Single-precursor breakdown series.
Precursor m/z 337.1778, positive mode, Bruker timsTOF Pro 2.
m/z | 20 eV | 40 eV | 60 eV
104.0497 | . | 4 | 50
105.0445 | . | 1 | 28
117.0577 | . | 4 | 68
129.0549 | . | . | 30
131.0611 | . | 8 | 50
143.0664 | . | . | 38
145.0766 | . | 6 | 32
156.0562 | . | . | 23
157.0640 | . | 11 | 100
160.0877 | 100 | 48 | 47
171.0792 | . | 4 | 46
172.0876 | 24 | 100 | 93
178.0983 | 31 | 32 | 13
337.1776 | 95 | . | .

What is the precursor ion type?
[M+H]+
Major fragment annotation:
178.0983 C9H12N3O+, 172.0876 C10H10N3+, 160.0877 C9H10N3+, 156.0562 C9H6N3+, 131.0611 C8H7N2+, 105.0445 C6H5N2+
Which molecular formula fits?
C18H20N6O
Structure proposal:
CN(C)C(=O)c1ccnc(NCc2cn(C)nc2-c2ccncc2)c1
